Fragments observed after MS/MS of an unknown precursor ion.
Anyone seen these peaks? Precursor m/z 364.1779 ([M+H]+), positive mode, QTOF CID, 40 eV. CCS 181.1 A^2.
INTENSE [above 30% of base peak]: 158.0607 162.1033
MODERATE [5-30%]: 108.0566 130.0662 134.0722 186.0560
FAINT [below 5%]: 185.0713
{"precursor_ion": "C20H22N5O2+", "fragments": "186.0560 C11H8NO2+, 162.1033 C9H12N3+, 158.0607 C10H8NO+, 134.0722 C7H8N3+, 108.0566 C5H6N3+", "formula": "C20H21N5O2", "rdbe": "13", "smiles": "O=C(Cc1cc2ccccc2[nH]c1=O)NC1CCCN(c2ncccn2)C1"}
